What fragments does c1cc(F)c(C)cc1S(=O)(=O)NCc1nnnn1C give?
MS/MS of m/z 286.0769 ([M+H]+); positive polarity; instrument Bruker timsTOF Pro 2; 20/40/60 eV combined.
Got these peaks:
83.0292: 0.24
89.0387: 0.03 <C7H5+>
109.0455: 1.00 <C7H6F+>
137.0520: 0.09
173.0075: 0.51 <C7H6FO2S+>
175.0027: 0.03
190.0443: 0.03
202.0342: 0.27 <C8H9FNO2S+>
257.0503: 0.03
286.0769: 0.14 <C10H13FN5O2S+>
